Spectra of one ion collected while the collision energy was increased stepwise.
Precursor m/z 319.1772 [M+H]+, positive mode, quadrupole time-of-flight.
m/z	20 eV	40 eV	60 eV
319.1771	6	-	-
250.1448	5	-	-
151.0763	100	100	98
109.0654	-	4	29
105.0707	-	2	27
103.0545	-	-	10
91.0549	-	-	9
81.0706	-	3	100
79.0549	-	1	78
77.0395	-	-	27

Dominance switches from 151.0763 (C9H11O2+) to 81.0706 (C6H9+) across the collision energy range.
{"fragments": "151.0763 C9H11O2+, 109.0654 C7H9O+, 105.0707 C8H9+, 81.0706 C6H9+, 79.0549 C6H7+, 77.0395 C6H5+", "formula": "C16H22N4O3", "smiles": "Cc1oc(C(C)C)cc1C(=O)N1CCOC(Cn2ccnn2)C1", "name": "4-[2-methyl-5-(propan-2-yl)furan-3-carbonyl]-2-[(1H-1,2,3-triazol-1-yl)methyl]morpholine"}
